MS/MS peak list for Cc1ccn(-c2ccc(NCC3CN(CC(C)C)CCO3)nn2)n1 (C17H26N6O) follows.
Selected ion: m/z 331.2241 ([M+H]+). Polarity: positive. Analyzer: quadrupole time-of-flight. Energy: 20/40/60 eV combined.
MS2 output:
   m/z (Th) intensity %
   105.0452           4
   132.0582           6
   146.0716           4
   160.0863           5
   188.0938           7
   214.1093         100
   232.1193          11
   331.2242          89
Collision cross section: 180.0
